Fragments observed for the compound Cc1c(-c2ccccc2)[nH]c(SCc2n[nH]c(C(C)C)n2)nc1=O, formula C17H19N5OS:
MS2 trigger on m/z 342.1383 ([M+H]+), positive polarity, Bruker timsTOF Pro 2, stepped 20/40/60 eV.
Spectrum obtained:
80.050 2
81.059 2
85.970 3
115.055 7
117.071 8
124.088 18
156.060 3
160.076 4
187.088 3
202.033 6
219.060 57
231.059 2
280.149 3
308.152 3
309.159 10
342.139 100
